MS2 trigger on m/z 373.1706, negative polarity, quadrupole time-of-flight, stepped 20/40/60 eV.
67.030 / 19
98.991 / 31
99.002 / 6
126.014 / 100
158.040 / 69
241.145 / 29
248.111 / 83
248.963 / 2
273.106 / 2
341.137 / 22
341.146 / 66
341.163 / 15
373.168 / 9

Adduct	[M-H]-
Formula	C19H26N4O2S
Smiles	c1c(C(C)NC(=O)CSc2nncn2CCOC)ccc2c1CCCC2
